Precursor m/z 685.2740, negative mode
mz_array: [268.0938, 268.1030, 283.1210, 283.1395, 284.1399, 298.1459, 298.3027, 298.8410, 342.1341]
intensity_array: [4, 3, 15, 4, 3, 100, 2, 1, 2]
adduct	[2M-H]-
neutral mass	343.1420
formula	C19H21NO5
groups	carboxylic acid, amide, methoxy, benzene ring
smiles	O(C)c1ccc(C(NC(=O)c2ccc(C)cc2C)C(=O)O)c(OC)c1
instrument	Bruker timsTOF Pro 2
collision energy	40 eV
ccs	255.8
